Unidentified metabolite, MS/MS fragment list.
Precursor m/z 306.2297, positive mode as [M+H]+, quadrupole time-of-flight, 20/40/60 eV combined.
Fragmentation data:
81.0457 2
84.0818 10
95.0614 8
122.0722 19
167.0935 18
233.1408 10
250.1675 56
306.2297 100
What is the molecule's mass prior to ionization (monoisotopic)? 305.2216
Precursor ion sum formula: C16H28N5O+
Key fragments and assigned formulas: 250.1675 C12H20N5O+, 167.0935 C7H11N4O+, 122.0722 C6H8N3+
What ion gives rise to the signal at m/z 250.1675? C12H20N5O+
Losses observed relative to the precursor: C4H8 (butene) to 250.1675
List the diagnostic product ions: 84.0818 = tetrahydropyridinium (piperidine type)
Candidate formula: C16H27N5O
Double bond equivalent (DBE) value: 6
Present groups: amide, tertiary amine, aniline nitrogen, piperidine, pyrimidine
State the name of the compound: N-(1-tert-butylpiperidin-4-yl)-6-methyl-2-(methylamino)pyrimidine-4-carboxamide
Give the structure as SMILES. CNc1nc(C)cc(C(=O)NC2CCN(C(C)(C)C)CC2)n1
